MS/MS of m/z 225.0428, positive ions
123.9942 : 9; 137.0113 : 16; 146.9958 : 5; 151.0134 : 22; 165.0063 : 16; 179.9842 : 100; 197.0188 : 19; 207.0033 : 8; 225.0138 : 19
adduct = [M+H-H2O]+
neutral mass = 242.0458
candidate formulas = C10H11ClN2O3 (+1.1 ppm), C8H7FN4O4 (+3.9 ppm), C6H12F2N4S2 (-4.4 ppm), C5H12Cl2N6O (+4.6 ppm); 12 CHNOPSFCl formulas within 5 ppm
formula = C10H11ClN2O3
fragments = 179.9842 C8H3ClNO2+; 123.9942 C6H3ClN+
rdbe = 6
smiles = CN(C)C(=O)Nc1ccc(Cl)c(C(=O)O)c1
instrument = Orbitrap ID-X
collision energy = 30% (normalized)
